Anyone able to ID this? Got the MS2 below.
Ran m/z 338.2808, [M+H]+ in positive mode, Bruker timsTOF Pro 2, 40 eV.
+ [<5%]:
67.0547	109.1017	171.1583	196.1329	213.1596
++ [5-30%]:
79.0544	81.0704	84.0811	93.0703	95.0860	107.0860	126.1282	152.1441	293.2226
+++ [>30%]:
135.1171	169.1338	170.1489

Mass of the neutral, [M+H]+ basis: 338.2808 - 1.0073 = 337.2735 Da
Tolerance 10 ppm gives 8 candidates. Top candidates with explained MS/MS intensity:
C12H35N9S -0.3 ppm, 12%
C19H35N3O2 +1.8 ppm, 88%
C12H32FN9O +6.3 ppm, 13%
C15H31N9 +9.7 ppm, 86%
Fragments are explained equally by C19H35N3O2 and C15H31N9; identified formula C19H35N3O2 (+1.8 ppm, RDBE 4).
Breaking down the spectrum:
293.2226 C17H29N2O2+, loss of dimethylamine or ethylamine (C2H7N)
169.1338 C9H17N2O+, loss of C10H19NO
135.1171 C10H15+, loss of C9H21N3O2
126.1282 C8H16N+, loss of C11H20N2O2
107.0860 C8H11+, loss of C11H25N3O2
93.0703 C7H9+, loss of C12H27N3O2
81.0704 C6H9+, loss of C13H27N3O2
With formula C19H35N3O2, the structure that explains the spectrum is CN(C)C1CCCC(NC(=O)N2CC(O)CC2C2CCCCC2)C1.
